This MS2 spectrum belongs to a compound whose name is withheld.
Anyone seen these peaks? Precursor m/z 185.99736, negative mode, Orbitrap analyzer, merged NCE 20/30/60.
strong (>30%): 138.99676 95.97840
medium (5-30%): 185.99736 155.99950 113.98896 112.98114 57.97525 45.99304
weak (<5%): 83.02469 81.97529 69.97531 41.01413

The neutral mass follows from [M-H]- as 185.99736 + 1.0073 = 187.0046 Da.
For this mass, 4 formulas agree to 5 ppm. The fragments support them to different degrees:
C4H7ClFNO4 -0.7 ppm, 86%
C3H7F2N3S2 -1.7 ppm, 8%
C5H5N3O3S -2.8 ppm, 100%
The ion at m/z 81.97529 discriminates the candidates: C5H5N3O3S gives C3NS-, while C4H7ClFNO4 offers no subformula.
Going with C5H5N3O3S here - most fragments fit it, -2.8 ppm off, RDBE 5.
So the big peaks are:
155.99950 C5H4N2O2S-, loss of nitric oxide (NO)
138.99676 C5H3N2OS-, loss of HNO2
113.98896 C3H2N2OS-, loss of C2H2NO2
95.97840 C3N2S-, loss of C2H4NO3
45.99304 NO2-, loss of C5H4N2OS
On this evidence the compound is Nithiamide (C5H5N3O3S), SMILES CC(=O)Nc1ncc([N+](=O)[O-])s1.
Q: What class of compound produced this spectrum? Organonitrogen compounds / N-arylamides
